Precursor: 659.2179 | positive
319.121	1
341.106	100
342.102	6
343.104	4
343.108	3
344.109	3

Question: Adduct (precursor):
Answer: [2M+Na]+
Question: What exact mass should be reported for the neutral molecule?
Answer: 318.1150
Question: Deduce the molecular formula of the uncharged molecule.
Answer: C15H18N4O2S
Question: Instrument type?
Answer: Bruker timsTOF Pro 2
Question: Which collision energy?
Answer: 20 eV
Question: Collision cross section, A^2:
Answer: 245.4
